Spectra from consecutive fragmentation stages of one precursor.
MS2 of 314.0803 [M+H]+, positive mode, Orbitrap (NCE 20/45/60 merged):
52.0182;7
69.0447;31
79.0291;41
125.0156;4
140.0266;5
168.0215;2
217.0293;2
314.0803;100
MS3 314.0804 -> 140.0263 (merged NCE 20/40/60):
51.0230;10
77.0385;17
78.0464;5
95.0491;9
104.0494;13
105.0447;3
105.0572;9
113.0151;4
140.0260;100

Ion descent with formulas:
C15H13ClN5O+ -(C8H6N4O)-> C7H7ClN+
Elemental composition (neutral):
C15H12ClN5O
Structure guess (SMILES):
Cc1c(Cl)cccc1NC(=O)c1ccc(-n2ccnc2)nn1
Record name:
N-(3-chloro-2-methylphenyl)-6-(1H-imidazol-1-yl)pyridazine-3-carboxamide
